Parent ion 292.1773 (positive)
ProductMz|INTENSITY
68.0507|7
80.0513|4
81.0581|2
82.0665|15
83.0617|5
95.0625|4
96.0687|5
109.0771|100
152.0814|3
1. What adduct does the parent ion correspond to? [M+H]+
2. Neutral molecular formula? C14H21N5O2
3. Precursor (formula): C14H22N5O2+
4. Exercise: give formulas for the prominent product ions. 109.0771 C6H9N2+, 82.0665 C5H8N+, 68.0507 C4H6N+
5. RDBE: 7
6. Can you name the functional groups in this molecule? urea, pyrazole
7. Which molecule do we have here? 3-[(3,5-dimethyl-1,2-oxazol-4-yl)methyl]-3-methyl-1-[2-(1-methyl-1H-pyrazol-4-yl)ethyl]urea
8. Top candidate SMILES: Cc1noc(C)c1CN(C)C(=O)NCCc1cnn(C)c1
9. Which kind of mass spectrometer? Bruker timsTOF Pro 2
10. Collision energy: 60 eV
11. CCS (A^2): 156.8
